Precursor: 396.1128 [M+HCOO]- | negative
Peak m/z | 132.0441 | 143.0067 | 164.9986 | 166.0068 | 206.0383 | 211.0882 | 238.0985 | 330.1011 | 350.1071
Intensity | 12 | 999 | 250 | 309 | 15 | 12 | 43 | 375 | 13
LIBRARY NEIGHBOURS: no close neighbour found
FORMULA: C17H19ClFN3O2
FRAGMENTS: 330.1011 C17H17ClN3O2-, 166.0068 C8H5ClNO-, 143.0067 C7H5ClF-
SMILES: Cc1nn(C)cc1C1OCCC1NC(=O)Cc1cccc(Cl)c1F
NAME: 2-(3-chloro-2-fluorophenyl)-N-[(2R,3S)-2-(1,3-dimethyl-1H-pyrazol-4-yl)oxolan-3-yl]acetamide
INSTRUMENT: Bruker timsTOF Pro 2
COLLISION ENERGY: 40 eV
CCS: 189.3
